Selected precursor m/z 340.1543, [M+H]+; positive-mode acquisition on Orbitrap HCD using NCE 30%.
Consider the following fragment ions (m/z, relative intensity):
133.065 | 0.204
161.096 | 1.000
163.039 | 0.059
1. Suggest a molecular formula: C20H21NO4
2. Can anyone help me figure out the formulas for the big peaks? 163.039 C9H7O3+, 161.096 C11H13O+, 133.065 C9H9O+
3. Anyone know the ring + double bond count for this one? 11
4. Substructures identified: ester; amide; methoxy; benzene ring
5. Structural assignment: COC(=O)c1ccc(C(=O)NC(C)Cc2ccc3c(c2)CCO3)cc1
